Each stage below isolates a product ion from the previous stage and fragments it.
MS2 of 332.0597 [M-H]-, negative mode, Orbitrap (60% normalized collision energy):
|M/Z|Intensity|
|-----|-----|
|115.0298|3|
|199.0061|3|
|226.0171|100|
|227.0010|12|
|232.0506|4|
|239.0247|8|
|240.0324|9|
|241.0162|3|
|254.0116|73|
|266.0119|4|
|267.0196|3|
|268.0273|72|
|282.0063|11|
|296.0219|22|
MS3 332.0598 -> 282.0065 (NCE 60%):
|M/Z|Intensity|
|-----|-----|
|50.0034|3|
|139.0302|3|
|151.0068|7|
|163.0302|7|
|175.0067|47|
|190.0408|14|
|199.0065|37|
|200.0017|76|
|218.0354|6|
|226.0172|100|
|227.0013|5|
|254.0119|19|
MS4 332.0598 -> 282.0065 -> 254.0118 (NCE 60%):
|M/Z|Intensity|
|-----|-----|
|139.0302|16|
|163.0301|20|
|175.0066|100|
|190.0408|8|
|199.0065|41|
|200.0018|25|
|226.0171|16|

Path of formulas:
C16H12ClFN3O2- -(C2H7F)-> C14H5ClN3O2- -(CO)-> C13H5ClN3O-
{"formula": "C16H13ClFN3O2", "class": "Diazanaphthalenes / Benzodiazines", "smiles": "COc1cc2ncnc(Nc3ccc(Cl)cc3F)c2cc1OC"}
